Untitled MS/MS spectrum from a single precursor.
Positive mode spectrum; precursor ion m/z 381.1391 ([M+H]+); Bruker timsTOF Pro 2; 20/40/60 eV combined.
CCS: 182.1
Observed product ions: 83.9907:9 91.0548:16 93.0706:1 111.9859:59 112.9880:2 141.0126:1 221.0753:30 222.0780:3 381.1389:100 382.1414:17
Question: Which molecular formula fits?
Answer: C20H20N4O2S
Question: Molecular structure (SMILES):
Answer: O=C(c1ccsn1)N1CC2CCCC2(c2nc(Cc3ccccc3)no2)C1
Question: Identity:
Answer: 5-[(3aS,6aS)-2-(1,2-thiazole-3-carbonyl)-octahydrocyclopenta[c]pyrrol-3a-yl]-3-benzyl-1,2,4-oxadiazole
